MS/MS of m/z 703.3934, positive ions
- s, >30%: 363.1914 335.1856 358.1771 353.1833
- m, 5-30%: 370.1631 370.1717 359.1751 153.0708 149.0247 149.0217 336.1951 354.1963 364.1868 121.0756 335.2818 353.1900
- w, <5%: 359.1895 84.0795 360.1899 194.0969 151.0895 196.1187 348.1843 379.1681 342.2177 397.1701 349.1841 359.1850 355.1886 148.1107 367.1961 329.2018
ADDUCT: [2M+Na]+
NEUTRAL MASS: 340.2012
FORMULA: C18H24N6O
SMILES: Cc1ccc(-c2nnn(CC(=O)N3CC4CN(C)CC4(C)C3)n2)cc1
INSTRUMENT: Bruker timsTOF Pro 2
COLLISION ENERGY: 20/40/60 eV combined
CCS: 269.4
